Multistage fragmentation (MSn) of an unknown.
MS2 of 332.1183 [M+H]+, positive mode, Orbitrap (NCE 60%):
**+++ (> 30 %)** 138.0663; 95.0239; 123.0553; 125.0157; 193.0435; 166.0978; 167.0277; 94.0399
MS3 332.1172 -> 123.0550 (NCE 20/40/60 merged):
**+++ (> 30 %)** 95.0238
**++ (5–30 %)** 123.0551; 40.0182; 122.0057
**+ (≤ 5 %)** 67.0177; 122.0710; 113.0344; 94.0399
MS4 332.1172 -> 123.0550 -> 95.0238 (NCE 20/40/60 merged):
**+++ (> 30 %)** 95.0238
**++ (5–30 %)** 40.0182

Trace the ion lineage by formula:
C15H18N5O2S+ -(C9H11N3OS)-> C6H7N2O+ -(C2H4)-> C4H3N2O+
- Assigned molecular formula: C15H17N5O2S
- Candidate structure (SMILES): CCn1nccc1C(=O)NCCn1c(C)nc2sccc2c1=O
